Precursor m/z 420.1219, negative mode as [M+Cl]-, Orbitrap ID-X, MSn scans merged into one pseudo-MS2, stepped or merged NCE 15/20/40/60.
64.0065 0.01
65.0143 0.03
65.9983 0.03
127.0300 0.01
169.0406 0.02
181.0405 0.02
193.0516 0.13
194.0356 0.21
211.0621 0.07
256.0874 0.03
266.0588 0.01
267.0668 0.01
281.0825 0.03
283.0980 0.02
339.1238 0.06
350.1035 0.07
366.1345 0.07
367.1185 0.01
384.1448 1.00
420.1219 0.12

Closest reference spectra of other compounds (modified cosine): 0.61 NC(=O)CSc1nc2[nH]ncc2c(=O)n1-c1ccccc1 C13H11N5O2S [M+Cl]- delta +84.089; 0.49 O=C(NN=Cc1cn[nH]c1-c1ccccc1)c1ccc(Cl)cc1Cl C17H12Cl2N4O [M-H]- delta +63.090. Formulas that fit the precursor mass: C19H25F2NO3S (+0.5 ppm), C12H25F2N7OS2 (-1.3 ppm), C20H18F3N5 (+2.8 ppm), C22H19N5O2 (-3.6 ppm); 44 CHNOPSFCl formulas within 5 ppm. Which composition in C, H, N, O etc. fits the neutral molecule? C22H19N5O2. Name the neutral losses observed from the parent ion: ClH (hydrogen chloride) to 384.1448. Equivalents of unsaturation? 16. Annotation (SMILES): Cc1ccc(C(=O)NC2CC2)cc1-n1ncc(C(=O)c2cccc(C#N)c2)c1N. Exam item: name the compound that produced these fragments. Acumapimod.
